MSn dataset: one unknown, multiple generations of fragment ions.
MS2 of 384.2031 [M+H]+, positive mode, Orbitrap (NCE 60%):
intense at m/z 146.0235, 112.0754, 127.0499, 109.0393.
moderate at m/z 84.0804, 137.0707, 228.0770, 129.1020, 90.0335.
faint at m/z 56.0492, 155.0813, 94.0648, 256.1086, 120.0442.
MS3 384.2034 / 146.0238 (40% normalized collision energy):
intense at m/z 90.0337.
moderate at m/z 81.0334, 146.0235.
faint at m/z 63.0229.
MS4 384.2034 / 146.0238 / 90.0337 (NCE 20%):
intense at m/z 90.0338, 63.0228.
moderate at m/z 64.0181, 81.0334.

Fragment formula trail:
C20H26N5O3+, minus C12H22N4O gives C8H4NO2+, minus C2O2 gives C6H4N+
{"formula": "C20H25N5O3", "smiles": "CCn1nc(C)cc1C(=O)Nc1ccccc1C(=O)N1CCC(C(N)=O)CC1"}
